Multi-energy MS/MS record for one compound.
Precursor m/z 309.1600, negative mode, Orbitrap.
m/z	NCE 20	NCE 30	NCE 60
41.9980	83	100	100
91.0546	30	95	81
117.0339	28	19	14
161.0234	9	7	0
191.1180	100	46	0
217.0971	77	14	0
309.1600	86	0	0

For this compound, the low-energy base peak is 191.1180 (C11H15N2O-) and the high-energy base peak is 41.9980 (CNO-).
Which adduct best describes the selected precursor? [M-H]-. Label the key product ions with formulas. 217.0971 C12H13N2O2-, 191.1180 C11H15N2O-, 117.0339 C8H5O-, 91.0546 C7H7-, 41.9980 CNO-. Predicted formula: C19H22N2O2. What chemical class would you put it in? Benzenoids > Benzene and substituted derivatives. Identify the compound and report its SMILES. C(CCNC(=O)Cc1ccccc1)NC(=O)Cc1ccccc1. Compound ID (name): N,N'-propane-1,3-diylbis(2-phenylacetamide).
